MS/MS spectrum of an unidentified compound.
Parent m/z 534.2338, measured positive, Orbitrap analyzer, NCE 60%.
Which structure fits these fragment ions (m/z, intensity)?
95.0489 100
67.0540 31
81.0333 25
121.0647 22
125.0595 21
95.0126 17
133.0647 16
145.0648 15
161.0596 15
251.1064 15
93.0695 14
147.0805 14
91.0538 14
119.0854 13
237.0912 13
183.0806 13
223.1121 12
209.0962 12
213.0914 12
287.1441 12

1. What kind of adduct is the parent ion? [M+NH4]+
2. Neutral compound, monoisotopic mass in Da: 516.1995
3. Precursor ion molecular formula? C27H36NO10+
4. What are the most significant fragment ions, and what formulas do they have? 121.0647 C8H9O+, 95.0489 C6H7O+, 81.0333 C5H5O+
5. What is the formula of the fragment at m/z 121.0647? C8H9O+
6. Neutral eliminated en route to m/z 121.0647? C19H27NO9
7. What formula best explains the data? C27H32O10
8. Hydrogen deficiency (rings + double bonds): 12
9. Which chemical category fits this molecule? Fatty Acyls / Eicosanoids
10. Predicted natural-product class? Terpenoids > Triterpenoids
11. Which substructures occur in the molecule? ester, lactone, ketone, alcohol, methoxy, furan, epoxide
12. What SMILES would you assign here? COC(=O)C(O)C1C2(C)CC3(O)C(C(=O)C2O)C24OC25CC(=O)OC(c2ccoc2)C5(C)CCC4C13C
